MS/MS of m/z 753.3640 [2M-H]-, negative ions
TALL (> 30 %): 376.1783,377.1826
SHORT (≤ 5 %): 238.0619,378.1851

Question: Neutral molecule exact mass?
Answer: 377.1852
Question: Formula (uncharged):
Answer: C21H23N5O2
Question: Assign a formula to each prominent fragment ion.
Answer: 376.1783 C21H22N5O2-; 238.0619 C13H8N3O2-
Question: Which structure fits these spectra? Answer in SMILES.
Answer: CCn1nc(C(C)C)cc1C(=O)Nc1cccc(C(=O)Nc2ccncc2)c1
Question: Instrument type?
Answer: Bruker timsTOF Pro 2
Question: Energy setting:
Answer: 40 eV
Question: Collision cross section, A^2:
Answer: 276.1
